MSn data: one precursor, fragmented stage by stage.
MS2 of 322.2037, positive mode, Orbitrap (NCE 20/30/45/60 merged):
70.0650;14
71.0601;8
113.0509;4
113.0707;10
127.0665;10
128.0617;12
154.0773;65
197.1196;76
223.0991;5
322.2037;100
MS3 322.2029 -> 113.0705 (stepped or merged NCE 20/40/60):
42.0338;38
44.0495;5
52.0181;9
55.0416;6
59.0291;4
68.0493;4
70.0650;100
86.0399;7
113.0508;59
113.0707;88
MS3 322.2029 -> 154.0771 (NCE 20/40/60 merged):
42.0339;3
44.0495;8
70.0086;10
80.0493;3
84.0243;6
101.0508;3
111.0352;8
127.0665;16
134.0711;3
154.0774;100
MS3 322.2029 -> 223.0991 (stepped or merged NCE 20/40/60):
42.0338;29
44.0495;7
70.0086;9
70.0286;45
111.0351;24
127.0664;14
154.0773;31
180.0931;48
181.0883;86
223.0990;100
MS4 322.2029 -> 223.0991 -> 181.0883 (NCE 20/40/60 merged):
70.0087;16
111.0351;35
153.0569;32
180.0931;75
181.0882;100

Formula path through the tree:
C16H25FN5O+ -(C11H16FN3)-> C5H9N2O+
C16H25FN5O+ -(C9H16N2O)-> C7H9FN3+
C16H25FN5O+ -(C6H13N)-> C10H12FN4O+ -(C2H2O)-> C8H10FN4+
1. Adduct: [M+H]+
2. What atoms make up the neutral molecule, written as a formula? C16H24FN5O
3. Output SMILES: Cc1ncnc(N2CCN(C(=O)NC3CCCCC3)CC2)c1F
4. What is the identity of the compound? N-Cyclohexyl-4-(5-fluoro-6-methylpyrimidin-4-yl)piperazine-1-carboxamide
